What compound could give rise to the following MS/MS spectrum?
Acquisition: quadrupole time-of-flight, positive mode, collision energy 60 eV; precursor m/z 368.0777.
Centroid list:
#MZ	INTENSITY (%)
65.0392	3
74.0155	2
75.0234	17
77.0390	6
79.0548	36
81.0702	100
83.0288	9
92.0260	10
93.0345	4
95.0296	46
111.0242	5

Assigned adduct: [M+H]+. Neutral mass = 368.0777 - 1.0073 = 367.0704 Da.
Mass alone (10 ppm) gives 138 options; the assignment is C14H16F3NO5S, error +0.8 ppm, RDBE 6.
Consistent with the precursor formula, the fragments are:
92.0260 C6H4O+, loss of C8H13F3NO4S
81.0702 C6H9+, loss of C8H8F3NO5S
77.0390 C6H5+, loss of C8H12F3NO5S; phenyl
75.0234 C6H3+, loss of C8H14F3NO5S
These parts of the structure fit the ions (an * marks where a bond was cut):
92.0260 *Oc1ccccc1*
81.0702 *C1CCC(*)CC1
77.0390 *c1ccccc1*
75.0234 *c1ccccc1*
Identified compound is 4-[2-(trifluoromethoxy)benzenesulfonamido]cyclohexane-1-carboxylic acid; C14H16F3NO5S; O=C(O)C1CCC(NS(=O)(=O)c2ccccc2OC(F)(F)F)CC1
